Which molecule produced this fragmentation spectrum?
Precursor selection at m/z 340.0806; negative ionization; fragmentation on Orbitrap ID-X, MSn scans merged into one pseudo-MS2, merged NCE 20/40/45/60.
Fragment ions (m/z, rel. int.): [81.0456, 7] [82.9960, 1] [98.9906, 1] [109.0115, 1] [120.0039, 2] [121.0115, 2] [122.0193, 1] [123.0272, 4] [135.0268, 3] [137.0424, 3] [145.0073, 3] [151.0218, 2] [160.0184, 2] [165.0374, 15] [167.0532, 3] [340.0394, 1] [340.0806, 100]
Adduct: [M-H]-
Formula: C14H19N3O3S2
Smiles: Cn1cc(S(=O)(=O)NCC2(c3cccs3)CCOCC2)cn1
